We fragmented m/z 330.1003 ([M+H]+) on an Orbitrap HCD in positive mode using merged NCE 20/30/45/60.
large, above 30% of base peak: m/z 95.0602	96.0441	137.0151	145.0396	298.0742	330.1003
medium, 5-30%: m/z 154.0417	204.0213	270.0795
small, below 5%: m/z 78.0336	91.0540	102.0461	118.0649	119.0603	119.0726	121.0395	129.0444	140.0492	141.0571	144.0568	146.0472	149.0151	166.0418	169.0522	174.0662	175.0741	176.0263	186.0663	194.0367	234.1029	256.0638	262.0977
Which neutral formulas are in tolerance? C17H16ClN3O2 (-0.2 ppm), C8H17F5N3O3P (+0.8 ppm), C12H19ClF3N3S (-3.1 ppm), C13H17FN3O4P (-3.2 ppm), C12H16ClF4N3O (+3.7 ppm); 28 CHNOPSFCl formulas within 5 ppm. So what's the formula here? C17H16ClN3O2. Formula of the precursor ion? C17H17ClN3O2+. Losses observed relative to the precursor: CH4O (methanol) to 298.0742. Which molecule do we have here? 2-{[2-(2-chlorophenyl)-2-methoxyethyl]amino}-4H-pyrido[1,2-a]pyrimidin-4-one. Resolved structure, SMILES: COC(CNc1cc(=O)n2ccccc2n1)c1ccccc1Cl.
